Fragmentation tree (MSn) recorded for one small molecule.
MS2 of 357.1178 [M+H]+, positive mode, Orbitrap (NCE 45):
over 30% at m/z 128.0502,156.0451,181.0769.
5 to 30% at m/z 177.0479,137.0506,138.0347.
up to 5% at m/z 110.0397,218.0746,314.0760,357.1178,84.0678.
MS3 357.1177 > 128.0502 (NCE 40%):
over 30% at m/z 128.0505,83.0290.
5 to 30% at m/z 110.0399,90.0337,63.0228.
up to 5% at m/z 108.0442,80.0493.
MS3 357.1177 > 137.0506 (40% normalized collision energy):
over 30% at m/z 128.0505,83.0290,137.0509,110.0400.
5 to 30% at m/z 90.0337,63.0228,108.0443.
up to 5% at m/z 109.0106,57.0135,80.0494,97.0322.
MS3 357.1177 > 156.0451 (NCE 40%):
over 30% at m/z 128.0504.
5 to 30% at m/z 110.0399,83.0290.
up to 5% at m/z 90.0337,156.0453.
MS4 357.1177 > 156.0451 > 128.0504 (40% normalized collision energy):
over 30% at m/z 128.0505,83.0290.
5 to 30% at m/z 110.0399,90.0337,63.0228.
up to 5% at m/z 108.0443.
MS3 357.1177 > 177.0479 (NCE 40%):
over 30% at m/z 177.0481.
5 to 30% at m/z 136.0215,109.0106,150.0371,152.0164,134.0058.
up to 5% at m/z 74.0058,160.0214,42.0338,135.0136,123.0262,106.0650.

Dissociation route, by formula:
C18H18FN4OS+ -(C11H12N2OS)-> C7H6FN2+
C18H18FN4OS+ -(C8H12FN3S)-> C10H6NO+ -(CO)-> C9H6N+
C18H18FN4OS+ -(C9H9FN2O)-> C9H9N2S+
1. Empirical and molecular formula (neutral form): C18H17FN4OS
2. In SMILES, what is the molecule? Cc1cc(F)cnc1C(=O)N1CCN(c2nsc3ccccc23)CC1
